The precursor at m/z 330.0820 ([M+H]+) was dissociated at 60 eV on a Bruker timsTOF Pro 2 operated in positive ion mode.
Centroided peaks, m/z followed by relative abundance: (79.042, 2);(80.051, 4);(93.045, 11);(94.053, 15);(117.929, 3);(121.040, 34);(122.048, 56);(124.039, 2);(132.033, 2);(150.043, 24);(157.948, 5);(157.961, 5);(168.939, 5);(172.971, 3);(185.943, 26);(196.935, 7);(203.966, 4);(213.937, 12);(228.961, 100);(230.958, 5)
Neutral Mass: 329.0739
Precursor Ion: C13H21BrN3O2+
Formula: C13H20BrN3O2
Rdbe: 5
Groups: urea; pyridine; aryl bromide
Name: 1-(5-bromo-1-methyl-2-oxo-1,2-dihydropyridin-4-yl)-3,3-dipropylurea
Smiles: CCCN(CCC)C(=O)Nc1cc(=O)n(C)cc1Br
